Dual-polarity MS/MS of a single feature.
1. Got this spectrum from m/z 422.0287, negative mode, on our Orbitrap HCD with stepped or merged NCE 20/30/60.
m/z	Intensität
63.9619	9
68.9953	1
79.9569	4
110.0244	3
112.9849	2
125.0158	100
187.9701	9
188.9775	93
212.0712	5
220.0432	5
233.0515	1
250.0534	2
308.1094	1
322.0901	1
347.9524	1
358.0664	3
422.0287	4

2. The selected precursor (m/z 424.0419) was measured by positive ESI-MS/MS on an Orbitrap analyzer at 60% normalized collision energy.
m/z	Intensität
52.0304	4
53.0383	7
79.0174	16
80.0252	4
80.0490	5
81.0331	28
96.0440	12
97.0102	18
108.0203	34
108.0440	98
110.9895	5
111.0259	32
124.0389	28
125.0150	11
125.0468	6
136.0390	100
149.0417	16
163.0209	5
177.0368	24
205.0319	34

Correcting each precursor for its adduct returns 423.0360 from 422.0287 as [M-H]-, 423.0346 from 424.0419 as [M+H]+.
1. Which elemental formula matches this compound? C19H18ClNO4S2
2. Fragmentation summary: from the [M-H]- precursor, 220.0432 C11H10NO2S-, 188.9775 C7H6ClO2S-, 187.9701 C7H5ClO2S-, 125.0158 C7H6Cl-, 63.9619 O2S-
3. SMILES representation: c1ccc(CCNC(=O)c2ccc(CS(=O)(=O)Cc3ccccc3Cl)o2)s1
